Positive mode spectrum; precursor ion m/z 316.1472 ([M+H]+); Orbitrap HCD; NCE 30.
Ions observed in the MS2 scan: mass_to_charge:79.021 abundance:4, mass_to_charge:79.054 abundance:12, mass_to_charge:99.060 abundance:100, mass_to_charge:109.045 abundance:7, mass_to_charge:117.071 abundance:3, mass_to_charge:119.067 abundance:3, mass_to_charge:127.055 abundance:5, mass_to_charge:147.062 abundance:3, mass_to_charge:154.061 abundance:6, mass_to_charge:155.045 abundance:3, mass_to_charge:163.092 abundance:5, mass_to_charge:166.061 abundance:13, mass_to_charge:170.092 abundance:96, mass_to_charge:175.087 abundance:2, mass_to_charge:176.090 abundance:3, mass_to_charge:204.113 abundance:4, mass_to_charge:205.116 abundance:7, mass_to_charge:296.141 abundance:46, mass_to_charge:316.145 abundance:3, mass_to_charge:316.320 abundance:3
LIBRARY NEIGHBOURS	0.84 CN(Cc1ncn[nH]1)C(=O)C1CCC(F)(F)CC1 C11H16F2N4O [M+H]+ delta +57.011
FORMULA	C14H19F2N3O3
PRECURSOR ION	C14H20F2N3O3+
FRAGMENTS	296.141 C14H19FN3O3+, 170.092 C7H12N3O2+, 166.061 C7H8N3O2+, 154.061 C6H8N3O2+, 127.055 C7H8FO+, 109.045 C7H6F+, 99.060 C6H8F+, 79.054 C6H7+
RDBE	6
SMILES	C1N(C(=O)C2CCC(F)(F)CC2)CCCC12NC(=O)NC2=O
